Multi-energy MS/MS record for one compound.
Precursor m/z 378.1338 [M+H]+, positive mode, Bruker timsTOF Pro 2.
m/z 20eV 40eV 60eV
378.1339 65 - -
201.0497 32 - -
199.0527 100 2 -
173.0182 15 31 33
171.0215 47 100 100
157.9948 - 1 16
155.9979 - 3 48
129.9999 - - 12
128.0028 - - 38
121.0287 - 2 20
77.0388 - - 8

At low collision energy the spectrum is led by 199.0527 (C10H12ClO2+); at high energy, 171.0215 (C8H8ClO2+) takes over.
Which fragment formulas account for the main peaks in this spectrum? 199.0527 C10H12ClO2+; 171.0215 C8H8ClO2+; 121.0287 C7H5O2+. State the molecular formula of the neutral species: C17H20ClN5O3. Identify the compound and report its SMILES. c1c(CNc2cc(COC)nc3ncnn23)cc(Cl)c(OCC)c1OC.
